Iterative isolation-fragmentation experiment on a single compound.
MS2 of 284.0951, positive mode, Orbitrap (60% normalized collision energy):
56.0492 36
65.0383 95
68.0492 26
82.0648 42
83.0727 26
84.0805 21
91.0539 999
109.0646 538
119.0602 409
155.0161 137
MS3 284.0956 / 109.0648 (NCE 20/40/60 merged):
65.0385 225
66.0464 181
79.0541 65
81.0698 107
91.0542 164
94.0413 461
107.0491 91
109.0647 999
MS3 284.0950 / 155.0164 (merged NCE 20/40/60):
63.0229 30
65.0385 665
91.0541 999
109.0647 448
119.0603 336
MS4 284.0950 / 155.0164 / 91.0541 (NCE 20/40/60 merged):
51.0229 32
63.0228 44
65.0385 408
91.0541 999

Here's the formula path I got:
C13H18NO4S+, minus C6H11NO2 gives C7H7O2S+, minus O2S gives C7H7+
Q: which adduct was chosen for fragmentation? [M+H]+
Identify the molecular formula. C13H17NO4S
Resolved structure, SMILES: Cc1ccc(S(=O)(=O)N2CCCC(C(=O)O)C2)cc1
